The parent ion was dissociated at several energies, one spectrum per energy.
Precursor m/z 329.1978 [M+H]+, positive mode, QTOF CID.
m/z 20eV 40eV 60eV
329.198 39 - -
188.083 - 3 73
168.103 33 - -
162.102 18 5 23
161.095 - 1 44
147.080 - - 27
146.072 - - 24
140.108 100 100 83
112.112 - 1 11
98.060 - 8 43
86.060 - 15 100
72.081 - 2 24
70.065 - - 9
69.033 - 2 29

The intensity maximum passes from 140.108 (C8H14NO+) at low energy to 86.060 (C4H8NO+) at high energy.
Question: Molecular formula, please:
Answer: C18H24N4O2
Question: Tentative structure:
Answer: Cc1nc2cc(NC(=O)C(C(C)C)N3CCCC3=O)ccc2n1C
Question: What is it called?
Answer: N-(1,2-dimethyl-1H-1,3-benzodiazol-5-yl)-3-methyl-2-(2-oxopyrrolidin-1-yl)butanamide
